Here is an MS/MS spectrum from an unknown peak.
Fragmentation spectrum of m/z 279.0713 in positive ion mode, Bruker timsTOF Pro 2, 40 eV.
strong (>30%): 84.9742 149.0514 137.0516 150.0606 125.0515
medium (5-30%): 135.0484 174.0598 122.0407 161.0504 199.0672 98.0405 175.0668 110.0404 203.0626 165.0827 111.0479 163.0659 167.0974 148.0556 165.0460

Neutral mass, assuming [M+H]+: 279.0713 - 1.0073 = 278.0640 Da.
Tolerance 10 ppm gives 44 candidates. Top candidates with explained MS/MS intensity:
C12H11FN4OS +0.9 ppm, 100%
C9H12F2N4O2S -3.2 ppm, 100%
C10H16FN2O2PS -5.0 ppm, 95%
The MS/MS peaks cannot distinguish C12H11FN4OS from C9H12F2N4O2S. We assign C12H11FN4OS (+0.9 ppm error, RDBE 9).
Sub-formulas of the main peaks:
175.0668 C10H8FN2+, loss of C2H4N2OS
174.0598 C10H7FN2+, loss of C2H5N2OS
161.0504 C9H6FN2+, loss of C3H6N2OS
149.0514 C8H6FN2+, loss of C4H6N2OS
137.0516 C7H6FN2+, loss of C5H6N2OS
135.0484 C8H6FN+, loss of C4H6N3OS
125.0515 C6H6FN2+, loss of C6H6N2OS
122.0407 C7H5FN+, loss of C5H7N3OS
110.0404 C6H5FN+, loss of C6H7N3OS
The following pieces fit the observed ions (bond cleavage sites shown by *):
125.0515 *Nc1ccc(F)cc1N*
The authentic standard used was N-[2-(cyclopropylamino)-4-fluorophenyl]-1,2,3-thiadiazole-4-carboxamide, C12H11FN4OS, SMILES O=C(Nc1ccc(F)cc1NC1CC1)c1csnn1.
